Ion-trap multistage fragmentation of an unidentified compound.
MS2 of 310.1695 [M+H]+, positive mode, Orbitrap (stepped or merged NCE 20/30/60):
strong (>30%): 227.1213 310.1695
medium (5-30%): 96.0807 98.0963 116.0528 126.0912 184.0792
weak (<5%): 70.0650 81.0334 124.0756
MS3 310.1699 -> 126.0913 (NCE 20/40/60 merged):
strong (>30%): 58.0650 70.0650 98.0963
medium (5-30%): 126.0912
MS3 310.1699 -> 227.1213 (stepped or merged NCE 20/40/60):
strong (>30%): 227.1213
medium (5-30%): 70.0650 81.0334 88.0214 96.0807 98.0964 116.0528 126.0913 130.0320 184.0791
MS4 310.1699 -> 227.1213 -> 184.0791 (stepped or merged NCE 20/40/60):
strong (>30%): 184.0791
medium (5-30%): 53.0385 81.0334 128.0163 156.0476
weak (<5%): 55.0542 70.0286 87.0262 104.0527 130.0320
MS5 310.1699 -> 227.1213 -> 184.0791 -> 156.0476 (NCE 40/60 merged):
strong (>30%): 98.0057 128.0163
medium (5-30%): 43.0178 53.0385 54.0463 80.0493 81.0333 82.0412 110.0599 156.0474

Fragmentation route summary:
C14H24N5OS+ -(C7H12N4S)-> C7H12NO+
C14H24N5OS+ -(C3H5N3)-> C11H19N2OS+ -(C2H5N)-> C9H14NOS+ -(C2H4)-> C7H10NOS+
What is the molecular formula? C14H23N5OS. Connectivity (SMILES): C1CCN(Cc2ncnn2C)CC1C(=O)N1CCSCC1.
